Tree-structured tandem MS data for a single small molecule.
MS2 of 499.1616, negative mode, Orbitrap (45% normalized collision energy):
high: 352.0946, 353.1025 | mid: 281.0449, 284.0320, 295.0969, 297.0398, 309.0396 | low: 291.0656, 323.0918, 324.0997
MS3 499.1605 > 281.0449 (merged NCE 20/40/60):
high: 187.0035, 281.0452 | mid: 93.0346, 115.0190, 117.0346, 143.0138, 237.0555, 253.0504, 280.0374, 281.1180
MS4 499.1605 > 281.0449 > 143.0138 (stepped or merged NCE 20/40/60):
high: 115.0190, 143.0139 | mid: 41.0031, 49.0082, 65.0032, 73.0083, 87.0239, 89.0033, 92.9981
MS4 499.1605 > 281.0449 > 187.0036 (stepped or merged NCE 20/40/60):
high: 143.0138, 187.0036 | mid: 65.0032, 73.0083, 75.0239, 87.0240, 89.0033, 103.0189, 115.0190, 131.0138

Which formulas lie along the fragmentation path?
C26H27O10- -(C10H18O5)-> C16H9O5-
ADDUCT	[M-H]-
FORMULA	C26H28O10
SMILES	CC(C)=CCc1c(O)cc(O)c2c(=O)c(OC3OC(C)C(O)C(O)C3O)c(-c3ccc(O)cc3)oc12
NAME	Baohuoside II
MAIN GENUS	Epimedium
